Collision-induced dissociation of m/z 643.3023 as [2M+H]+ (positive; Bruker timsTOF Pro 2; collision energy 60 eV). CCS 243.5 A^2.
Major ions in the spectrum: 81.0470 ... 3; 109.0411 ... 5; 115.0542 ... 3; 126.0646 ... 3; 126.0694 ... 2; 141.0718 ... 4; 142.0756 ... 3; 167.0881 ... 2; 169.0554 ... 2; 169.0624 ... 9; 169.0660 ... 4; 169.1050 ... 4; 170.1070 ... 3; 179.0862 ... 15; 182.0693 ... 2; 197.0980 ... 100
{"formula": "C19H19N3O2", "fragments": "179.0862 C14H11+; 169.0660 C12H9O+; 109.0411 C5H5N2O+", "rdbe": "12", "smiles": "O=C(Cc1ccn[nH]1)NC1CCCOc2c1ccc1ccccc21", "name": "N-{2H,3H,4H,5H-naphtho[1,2-b]oxepin-5-yl}-2-(1H-pyrazol-5-yl)acetamide"}
